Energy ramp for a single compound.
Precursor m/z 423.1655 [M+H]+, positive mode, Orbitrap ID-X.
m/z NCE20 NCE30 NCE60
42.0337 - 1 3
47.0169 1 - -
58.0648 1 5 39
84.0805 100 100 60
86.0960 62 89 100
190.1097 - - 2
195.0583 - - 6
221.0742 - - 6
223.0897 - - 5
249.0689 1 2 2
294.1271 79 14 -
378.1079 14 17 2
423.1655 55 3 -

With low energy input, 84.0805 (C5H10N+) is the prominent product ion; with high energy input, 86.0960 (C5H12N+) is.
{"fragments": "378.1079 C18H18F2N3O2S+, 294.1271 C14H20N3O2S+, 86.0960 C5H12N+, 84.0805 C5H10N+, 58.0648 C3H8N+", "formula": "C20H24F2N4O2S", "smiles": "CN(C)CCCn1c2c(c(SCC(=O)Nc3ccc(F)cc3F)nc1=O)CCC2"}
